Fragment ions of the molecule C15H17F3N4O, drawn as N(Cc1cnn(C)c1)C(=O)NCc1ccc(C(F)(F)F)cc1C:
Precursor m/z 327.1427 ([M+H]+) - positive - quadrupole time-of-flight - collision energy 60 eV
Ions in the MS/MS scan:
83.061 16
95.061 100
133.045 6
138.067 6
141.051 8
173.058 6
CCS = 167.7
